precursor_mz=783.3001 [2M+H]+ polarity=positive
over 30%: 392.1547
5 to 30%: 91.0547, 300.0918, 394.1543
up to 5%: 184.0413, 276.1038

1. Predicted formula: C21H21N5OS
2. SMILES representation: N#Cc1cccc(CSc2nnc(N3CCOCC3)n2Cc2ccccc2)c1
3. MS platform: Bruker timsTOF Pro 2
4. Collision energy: stepped 20/40/60 eV
5. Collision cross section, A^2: 270.7
